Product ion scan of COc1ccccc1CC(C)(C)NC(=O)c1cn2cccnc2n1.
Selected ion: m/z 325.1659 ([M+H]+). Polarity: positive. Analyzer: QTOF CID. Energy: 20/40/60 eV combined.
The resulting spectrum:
short (≤ 5 %): 135.0809 93.0703
medium (5–30 %): 163.1125 118.0405
tall (> 30 %): 146.0355 163.0622 121.0652 91.0544
CCS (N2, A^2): 178.0
